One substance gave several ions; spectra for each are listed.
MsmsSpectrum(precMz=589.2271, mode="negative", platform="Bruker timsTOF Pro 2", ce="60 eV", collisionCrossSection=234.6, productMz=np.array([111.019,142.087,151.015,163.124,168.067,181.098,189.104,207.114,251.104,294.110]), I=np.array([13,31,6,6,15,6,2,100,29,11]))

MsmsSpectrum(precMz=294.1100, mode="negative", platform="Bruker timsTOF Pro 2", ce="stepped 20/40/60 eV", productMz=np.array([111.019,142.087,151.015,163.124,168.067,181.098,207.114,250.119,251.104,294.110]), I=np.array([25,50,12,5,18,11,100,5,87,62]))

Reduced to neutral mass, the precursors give 295.1172 from 589.2271 as [2M-H]-, 295.1173 from 294.1100 as [M-H]-.
{"formula": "C13H17N3O5", "fragments": "from the [M-H]- precursor, 250.119 C12H16N3O3-; 168.067 C8H10NO3-; 151.015 C6H3N2O3-; 142.087 C7H12NO2-; 111.019 C4H3N2O2-", "smiles": "O=C(Cn1ccc(=O)[nH]c1=O)NC1(C(=O)O)CCCCC1", "name": "1-[2-(2,4-dioxo-1,2,3,4-tetrahydropyrimidin-1-yl)acetamido]cyclohexane-1-carboxylic acid"}
